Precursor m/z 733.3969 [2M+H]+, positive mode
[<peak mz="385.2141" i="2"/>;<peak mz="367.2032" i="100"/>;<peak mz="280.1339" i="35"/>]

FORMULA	C22H26N2O3
PRECURSOR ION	C44H53N4O6+
GROUPS	amide, benzene ring, morpholine
SMILES	Cc1c(NC(=O)C(C)(C)c2ccccc2)cccc1C(=O)N1CCOCC1
INSTRUMENT	Bruker timsTOF Pro 2
COLLISION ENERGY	20/40/60 eV combined
CCS	273.2
